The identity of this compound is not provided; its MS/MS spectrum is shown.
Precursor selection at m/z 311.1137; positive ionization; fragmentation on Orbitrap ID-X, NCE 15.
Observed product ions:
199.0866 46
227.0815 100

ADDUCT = [M+H]+
FORMULA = C16H14N4O3
SMILES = CC(C(=O)Nc1ccon1)n1nc(-c2ccccc2)ccc1=O
